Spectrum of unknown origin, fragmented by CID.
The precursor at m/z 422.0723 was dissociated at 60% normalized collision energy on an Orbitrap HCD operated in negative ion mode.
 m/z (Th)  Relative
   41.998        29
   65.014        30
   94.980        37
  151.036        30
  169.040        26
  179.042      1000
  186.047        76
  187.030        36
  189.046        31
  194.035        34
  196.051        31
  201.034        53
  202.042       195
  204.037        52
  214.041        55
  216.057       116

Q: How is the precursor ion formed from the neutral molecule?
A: [M+HCOO]-
Q: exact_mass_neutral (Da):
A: 377.0743
Q: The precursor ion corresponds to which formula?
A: C19H15ClF2N3O4-
Q: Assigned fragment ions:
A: 196.051 C11H6N3O-, 194.035 C11H4N3O-, 186.047 C10H5FN3-, 179.042 C9H5F2N2-, 65.014 C3HN2-
Q: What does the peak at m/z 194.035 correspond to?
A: C11H4N3O-
Q: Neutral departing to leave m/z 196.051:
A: C8H9ClF2O3
Q: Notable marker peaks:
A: 41.998 = cyanate
Q: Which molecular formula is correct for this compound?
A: C18H14ClF2N3O2
Q: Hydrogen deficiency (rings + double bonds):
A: 12
Q: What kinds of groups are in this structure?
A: amide; alcohol; benzene ring; pyrazole; aryl fluoride; aryl chloride
Q: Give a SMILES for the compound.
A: c1ccc(F)c(-c2[nH]ncc2C(=O)NCC(O)c2cccc(Cl)c2)c1F
